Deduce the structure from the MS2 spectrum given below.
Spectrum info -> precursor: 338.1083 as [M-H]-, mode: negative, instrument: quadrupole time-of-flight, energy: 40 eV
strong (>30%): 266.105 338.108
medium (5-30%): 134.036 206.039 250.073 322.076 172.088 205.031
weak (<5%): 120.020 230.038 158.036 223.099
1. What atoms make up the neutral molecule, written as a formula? C17H17N5OS
2. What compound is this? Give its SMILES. Cc1csc(-c2cnc(C=Cc3c(C4CC4)cnn3C)[nH]c2=O)n1
3. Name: 2-[2-(4-cyclopropyl-1-methyl-1H-pyrazol-5-yl)ethenyl]-5-(4-methyl-1,3-thiazol-2-yl)-3,4-dihydropyrimidin-4-one
